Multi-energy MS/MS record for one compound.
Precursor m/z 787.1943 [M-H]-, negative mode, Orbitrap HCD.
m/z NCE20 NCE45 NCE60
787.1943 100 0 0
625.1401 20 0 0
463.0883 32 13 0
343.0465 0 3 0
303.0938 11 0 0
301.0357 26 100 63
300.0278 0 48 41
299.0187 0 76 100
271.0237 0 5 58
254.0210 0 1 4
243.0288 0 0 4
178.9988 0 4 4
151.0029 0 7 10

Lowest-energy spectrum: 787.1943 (C33H39O22-) on top. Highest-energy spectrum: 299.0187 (C15H7O7-) on top.
Write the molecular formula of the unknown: C33H40O22. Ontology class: Phenylpropanoids and polyketides > Flavonoids. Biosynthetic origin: Shikimates and Phenylpropanoids; Flavonoids. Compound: Quercetin 3-O-beta-D-glucose-7-O-beta-D-gentiobioside. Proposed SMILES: O=c1c(OC2OC(CO)C(O)C(O)C2O)c(-c2ccc(O)c(O)c2)oc2cc(OC3OC(COC4OC(CO)C(O)C(O)C4O)C(O)C(O)C3O)cc(O)c12. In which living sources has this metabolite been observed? Gleditsia triacanthos.
